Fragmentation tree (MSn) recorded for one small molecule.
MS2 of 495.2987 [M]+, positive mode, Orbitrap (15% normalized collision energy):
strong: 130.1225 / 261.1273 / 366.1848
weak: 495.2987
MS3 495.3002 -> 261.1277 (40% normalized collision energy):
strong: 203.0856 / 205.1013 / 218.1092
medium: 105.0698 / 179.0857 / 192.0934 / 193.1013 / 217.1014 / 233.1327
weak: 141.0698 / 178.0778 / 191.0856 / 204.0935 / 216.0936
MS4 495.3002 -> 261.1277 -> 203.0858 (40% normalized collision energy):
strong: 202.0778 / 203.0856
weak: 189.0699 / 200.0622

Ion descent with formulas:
C33H39N2O2+ -(C14H22N2O)-> C19H17O+ -(C3H6O)-> C16H11+
Top-ranked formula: C33H39N2O2+. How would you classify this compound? Anilides. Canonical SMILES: Cc1ccc(-c2ccc3c(c2)C=C(C(=O)Nc2ccc(C[N+](C)(C)C4CCOCC4)cc2)CCC3)cc1.
